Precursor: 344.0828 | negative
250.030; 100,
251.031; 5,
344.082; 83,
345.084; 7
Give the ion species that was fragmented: [M-H]-. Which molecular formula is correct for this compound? C15H15N5O3S. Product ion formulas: 250.030 C10H8N3O3S-. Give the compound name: methyl 7-methyl-4-oxo-2-{[2-(1H-pyrazol-4-yl)ethyl]sulfanyl}-3H,4H-pyrido[2,3-d]pyrimidine-5-carboxylate. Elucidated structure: COC(=O)c1cc(C)nc2nc(SCCc3cn[nH]c3)[nH]c(=O)c12. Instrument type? Bruker timsTOF Pro 2. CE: 20 eV. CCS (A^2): 182.0.
